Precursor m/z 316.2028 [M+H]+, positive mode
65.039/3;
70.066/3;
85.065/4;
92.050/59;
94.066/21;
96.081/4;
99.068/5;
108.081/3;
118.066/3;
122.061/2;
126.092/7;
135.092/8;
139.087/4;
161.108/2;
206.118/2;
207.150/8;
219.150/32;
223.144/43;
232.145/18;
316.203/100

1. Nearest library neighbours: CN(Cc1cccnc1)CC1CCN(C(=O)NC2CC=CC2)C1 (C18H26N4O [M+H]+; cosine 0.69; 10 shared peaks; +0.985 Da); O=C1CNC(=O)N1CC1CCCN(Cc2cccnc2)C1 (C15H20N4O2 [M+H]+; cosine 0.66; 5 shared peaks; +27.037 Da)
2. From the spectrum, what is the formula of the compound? C18H25N3O2
3. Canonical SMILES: O=C1C(N(Cc2cccnc2)CC2CCCO2)CCN1C1CC1
4. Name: 1-cyclopropyl-3-{[(oxolan-2-yl)methyl][(pyridin-3-yl)methyl]amino}pyrrolidin-2-one
5. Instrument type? Bruker timsTOF Pro 2
6. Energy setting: 20/40/60 eV combined
7. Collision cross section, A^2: 177.1
